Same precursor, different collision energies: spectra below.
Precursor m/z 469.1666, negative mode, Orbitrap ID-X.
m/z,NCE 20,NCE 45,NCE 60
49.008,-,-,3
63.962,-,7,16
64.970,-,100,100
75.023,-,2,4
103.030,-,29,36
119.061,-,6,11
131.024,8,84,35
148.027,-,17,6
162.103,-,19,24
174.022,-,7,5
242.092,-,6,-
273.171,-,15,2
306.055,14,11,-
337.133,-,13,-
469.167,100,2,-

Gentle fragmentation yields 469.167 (C22H25N6O4S-) as the main ion, while stronger fragmentation makes 64.970 (HO2S-) the main ion.
- which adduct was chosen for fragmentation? [M-H]-
- Annotate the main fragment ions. 337.133 C15H21N4O3S-, 306.055 C13H12N3O4S-, 162.103 C9H12N3-, 131.024 C7H3N2O-, 119.061 C7H7N2-, 103.030 C6H3N2-, 64.970 HO2S-, 63.962 O2S-
- Proposed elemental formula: C22H26N6O4S
- SMILES: O=C(C1CCN(S(=O)(=O)c2ccc(-c3ccn[nH]3)o2)CC1)N1CCN(c2ccccn2)CC1
- Title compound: 1-(1-{[5-(1H-PYRAZOL-5-YL)FURAN-2-YL]SULFONYL}PIPERIDINE-4-CARBONYL)-4-(PYRIDIN-2-YL)PIPERAZINE
